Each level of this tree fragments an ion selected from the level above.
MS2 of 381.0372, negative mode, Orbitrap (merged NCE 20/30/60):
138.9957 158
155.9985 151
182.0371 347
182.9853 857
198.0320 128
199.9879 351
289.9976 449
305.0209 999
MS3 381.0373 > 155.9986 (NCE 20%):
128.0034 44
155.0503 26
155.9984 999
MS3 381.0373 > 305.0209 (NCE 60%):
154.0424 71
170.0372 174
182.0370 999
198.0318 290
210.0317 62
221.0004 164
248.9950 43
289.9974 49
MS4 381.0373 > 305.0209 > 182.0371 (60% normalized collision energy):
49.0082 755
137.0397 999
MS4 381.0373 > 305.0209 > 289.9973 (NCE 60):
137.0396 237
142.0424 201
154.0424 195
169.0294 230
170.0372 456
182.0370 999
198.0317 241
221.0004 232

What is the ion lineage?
C17H14ClO8- -(C10H9O6)-> C7H5ClO2-
C17H14ClO8- -(C2H4O3)-> C15H10ClO5- -(CH3)-> C14H7ClO5-
What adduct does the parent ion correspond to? [M-H]-
Based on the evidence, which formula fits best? C17H15ClO8
What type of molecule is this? Benzenoids > Benzene and substituted derivatives > Diphenylethers
Suggested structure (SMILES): COC(=O)c1cc(O)cc(OC)c1Oc1c(Cl)c(C)cc(O)c1C(=O)O
